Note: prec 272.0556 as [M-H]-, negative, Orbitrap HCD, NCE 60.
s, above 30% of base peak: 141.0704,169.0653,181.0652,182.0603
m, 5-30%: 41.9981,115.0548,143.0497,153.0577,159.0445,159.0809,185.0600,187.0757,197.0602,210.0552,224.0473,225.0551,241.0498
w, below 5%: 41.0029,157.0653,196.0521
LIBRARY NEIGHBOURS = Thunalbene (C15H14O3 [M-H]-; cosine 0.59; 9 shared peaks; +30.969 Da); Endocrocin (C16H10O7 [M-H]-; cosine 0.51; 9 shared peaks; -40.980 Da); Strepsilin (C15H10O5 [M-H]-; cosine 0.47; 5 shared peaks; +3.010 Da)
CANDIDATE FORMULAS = C9H12ClN5O3 (0.0 ppm), C9H20ClNO2S2 (+1.8 ppm), C8H20NO3PS2 (+2.4 ppm), C14H11NO5 (-3.1 ppm); 13 CHNOPSFCl formulas within 5 ppm
FORMULA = C14H11NO5
GROUPS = ketone; phenol; nitro; benzene ring
SMILES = Cc1ccc(C(=O)c2cc(O)c(O)c([N+](=O)[O-])c2)cc1
NAME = Tolcapone
